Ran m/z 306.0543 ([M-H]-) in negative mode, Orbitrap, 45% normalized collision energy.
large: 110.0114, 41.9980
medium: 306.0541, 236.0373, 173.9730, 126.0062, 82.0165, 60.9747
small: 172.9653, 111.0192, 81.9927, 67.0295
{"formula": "C13H13N3O4S", "smiles": "O=S(=O)(c1c[nH]c(=O)[nH]c1=O)N1CCc2ccccc2C1"}
